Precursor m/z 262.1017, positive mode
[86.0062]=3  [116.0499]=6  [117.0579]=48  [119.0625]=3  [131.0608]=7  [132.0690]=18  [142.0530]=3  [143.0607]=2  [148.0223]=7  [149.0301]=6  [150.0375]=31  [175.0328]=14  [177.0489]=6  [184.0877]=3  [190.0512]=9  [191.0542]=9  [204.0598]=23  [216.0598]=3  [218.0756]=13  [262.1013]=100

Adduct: [M+H]+
Formula: C13H15N3OS
Neutral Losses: C4H9NO (morpholine) to 175.0328
Smiles: Cc1ncccc1-c1csc(N2CCOCC2)n1
Name: 4-[4-(2-methylpyridin-3-yl)-1,3-thiazol-2-yl]morpholine
Instrument: Bruker timsTOF Pro 2
Collision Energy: 40 eV
Ccs: 160.8
